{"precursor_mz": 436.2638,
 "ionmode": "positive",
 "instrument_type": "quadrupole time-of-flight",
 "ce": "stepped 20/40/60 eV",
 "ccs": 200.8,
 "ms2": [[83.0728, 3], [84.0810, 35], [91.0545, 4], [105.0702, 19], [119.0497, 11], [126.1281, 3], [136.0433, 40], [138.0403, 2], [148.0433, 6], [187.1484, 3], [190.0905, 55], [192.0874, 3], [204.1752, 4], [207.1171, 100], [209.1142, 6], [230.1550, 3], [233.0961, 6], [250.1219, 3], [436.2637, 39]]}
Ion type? [M+H]+. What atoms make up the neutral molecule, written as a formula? C23H37N3O3S. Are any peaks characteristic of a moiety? 84.0810 = tetrahydropyridinium (piperidine type). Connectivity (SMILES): CCCS(=O)(=O)N1CCC(NC(=O)NCC2(c3ccccc3C)CCCCC2)CC1.
